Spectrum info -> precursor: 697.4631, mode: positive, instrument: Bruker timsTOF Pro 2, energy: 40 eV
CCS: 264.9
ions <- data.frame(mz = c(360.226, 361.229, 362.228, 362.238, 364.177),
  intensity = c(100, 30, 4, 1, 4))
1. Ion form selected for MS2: [2M+Na]+
2. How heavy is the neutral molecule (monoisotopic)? 337.2365
3. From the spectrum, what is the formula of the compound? C18H31N3O3
